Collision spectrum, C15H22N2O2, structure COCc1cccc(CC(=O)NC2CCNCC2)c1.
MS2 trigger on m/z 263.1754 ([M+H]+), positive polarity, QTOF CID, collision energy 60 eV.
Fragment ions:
67.0419 (9, C4H5N+), 77.0387 (82, C6H5+), 79.0546 (56, C6H7+), 80.0497 (14, C5H6N+), 82.0653 (55, C5H8N+), 84.0812 (12, C5H10N+), 91.0544 (4, C7H7+), 103.0546 (61, C8H7+), 105.0702 (100, C8H9+), 120.0813 (3, C8H10N+), 131.0496 (19, C9H7O+)
CCS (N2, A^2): 166.5
